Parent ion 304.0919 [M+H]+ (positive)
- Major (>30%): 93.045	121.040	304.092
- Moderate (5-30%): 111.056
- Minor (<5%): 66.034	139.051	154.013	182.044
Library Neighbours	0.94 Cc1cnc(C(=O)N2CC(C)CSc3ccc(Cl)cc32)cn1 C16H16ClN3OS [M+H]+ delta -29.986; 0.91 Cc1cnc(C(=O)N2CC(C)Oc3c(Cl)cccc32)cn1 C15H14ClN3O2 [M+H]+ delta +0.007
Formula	C15H14FN3OS
Smiles	c1cc(F)cc2c1SCCCN2C(=O)c1cnc(C)cn1
Instrument	Bruker timsTOF Pro 2
Collision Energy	20/40/60 eV combined
Ccs	164.1
